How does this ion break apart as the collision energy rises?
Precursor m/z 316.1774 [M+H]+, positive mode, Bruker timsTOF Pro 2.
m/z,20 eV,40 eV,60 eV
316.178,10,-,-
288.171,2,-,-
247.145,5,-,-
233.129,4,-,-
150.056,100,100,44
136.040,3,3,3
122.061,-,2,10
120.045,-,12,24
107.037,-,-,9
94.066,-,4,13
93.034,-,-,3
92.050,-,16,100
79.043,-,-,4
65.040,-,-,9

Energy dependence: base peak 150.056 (C8H8NO2+) at low CE -> 92.050 (C6H6N+) at high CE.
Q: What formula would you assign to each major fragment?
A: 150.056 C8H8NO2+, 120.045 C7H6NO+, 94.066 C6H8N+, 92.050 C6H6N+
Q: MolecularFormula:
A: C16H21N5O2
Q: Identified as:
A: 2-methoxy-6-methyl-3-{3-[(1H-1,2,3-triazol-1-yl)methyl]piperidine-1-carbonyl}pyridine
Q: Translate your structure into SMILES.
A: COc1nc(C)ccc1C(=O)N1CCCC(Cn2ccnn2)C1
